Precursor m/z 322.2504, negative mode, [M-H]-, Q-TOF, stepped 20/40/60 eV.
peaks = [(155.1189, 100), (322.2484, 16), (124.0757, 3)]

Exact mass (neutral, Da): 323.2573. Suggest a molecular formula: C18H33N3O2. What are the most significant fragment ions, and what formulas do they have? 155.1189 C8H15N2O-, 124.0757 C7H10NO-. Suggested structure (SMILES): CCC1CCCCC1CNC(=O)NC1CCC(C(=O)NC)CC1.
